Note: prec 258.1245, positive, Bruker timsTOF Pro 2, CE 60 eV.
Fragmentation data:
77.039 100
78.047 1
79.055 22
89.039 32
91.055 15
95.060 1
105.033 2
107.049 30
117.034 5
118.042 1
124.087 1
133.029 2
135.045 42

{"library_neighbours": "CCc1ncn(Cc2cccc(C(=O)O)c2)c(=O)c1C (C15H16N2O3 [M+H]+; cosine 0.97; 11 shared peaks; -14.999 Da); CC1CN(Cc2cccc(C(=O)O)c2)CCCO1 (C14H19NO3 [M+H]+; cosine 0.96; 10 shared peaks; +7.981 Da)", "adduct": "[M+H]+", "candidate_formulas": "C7H15N9S (+0.4 ppm), C9H18F3N3S (-0.5 ppm), C11H16FN3O3 (-1.3 ppm), C14H15N3O2 (+3.1 ppm), C9H21FNO4P (-7.8 ppm); 16 CHNOPSFCl formulas within 10 ppm", "formula": "C14H15N3O2", "diagnostic_ions": "91.055 = benzyl/tropylium, 77.039 = phenyl", "smiles": "Cc1cc(C)nc(NCc2cccc(C(=O)O)c2)n1"}
